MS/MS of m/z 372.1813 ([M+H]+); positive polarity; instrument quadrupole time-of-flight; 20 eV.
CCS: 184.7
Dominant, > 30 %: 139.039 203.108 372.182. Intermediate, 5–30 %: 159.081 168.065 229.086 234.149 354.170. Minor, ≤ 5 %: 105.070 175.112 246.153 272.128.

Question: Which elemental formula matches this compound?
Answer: C21H25NO5
Question: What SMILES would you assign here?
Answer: C1CCOC(c2ccc(C)cc2)C1C(=O)N(C)Cc1cc(C(=O)O)c(C)o1
